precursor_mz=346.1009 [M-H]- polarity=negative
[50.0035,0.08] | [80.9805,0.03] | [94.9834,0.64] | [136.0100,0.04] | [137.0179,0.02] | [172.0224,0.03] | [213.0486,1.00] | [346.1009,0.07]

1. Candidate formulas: C17H15F2N3O3 (+0.1 ppm), C12H21N5O3S2 (-1.2 ppm), C21H18NO2P (+1.9 ppm), C20H17N3OS (-3.0 ppm), C15H20F2NO4P (-4.7 ppm); 42 CHNOPSFCl formulas within 5 ppm
2. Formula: C20H17N3OS
3. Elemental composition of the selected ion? C20H16N3OS-
4. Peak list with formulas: 213.0486 C12H9N2S-; 136.0100 C6H4N2S-
5. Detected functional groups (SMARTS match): amide; benzene ring; thiophene; pyrazole
6. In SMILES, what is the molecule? Cc1ccccc1NC(=O)c1cc2c(C)nn(-c3ccccc3)c2s1
7. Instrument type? Orbitrap ID-X, MSn scans merged into one pseudo-MS2
8. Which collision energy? merged NCE 20/30/40/60
